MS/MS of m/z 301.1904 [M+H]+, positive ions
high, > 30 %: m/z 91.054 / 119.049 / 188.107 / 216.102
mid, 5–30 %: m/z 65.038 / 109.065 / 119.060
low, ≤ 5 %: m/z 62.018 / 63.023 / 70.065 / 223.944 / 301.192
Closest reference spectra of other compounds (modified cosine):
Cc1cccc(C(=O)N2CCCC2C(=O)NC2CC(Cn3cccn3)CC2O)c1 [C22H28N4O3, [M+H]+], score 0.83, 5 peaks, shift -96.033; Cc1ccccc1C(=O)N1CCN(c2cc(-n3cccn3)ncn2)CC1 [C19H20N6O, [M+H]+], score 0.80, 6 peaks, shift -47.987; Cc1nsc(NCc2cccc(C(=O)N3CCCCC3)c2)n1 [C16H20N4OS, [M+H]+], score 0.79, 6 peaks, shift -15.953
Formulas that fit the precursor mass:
C13H25ClN6 (+0.7 ppm), C18H24N2O2 (-2.2 ppm), C10H26ClFN6O (-3.1 ppm); 9 CHNOPSFCl formulas within 5 ppm
Which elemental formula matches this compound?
C18H24N2O2
Annotated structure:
Cc1ccc(C(=O)N2CCCC2C(=O)NC2CCCC2)cc1
MS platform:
Orbitrap ID-X, MSn scans merged into one pseudo-MS2
Energy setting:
merged NCE 15/20/40/60
